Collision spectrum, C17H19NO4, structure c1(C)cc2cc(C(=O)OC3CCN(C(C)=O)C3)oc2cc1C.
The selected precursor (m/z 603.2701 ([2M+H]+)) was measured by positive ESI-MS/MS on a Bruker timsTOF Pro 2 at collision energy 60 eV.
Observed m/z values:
strong (>30%): 173.0601 [C11H9O2+] 70.0653 [C4H8N+]
medium (5-30%): 191.0709 [C11H11O3+] 112.0762 [C6H10NO+]
CCS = 244.4
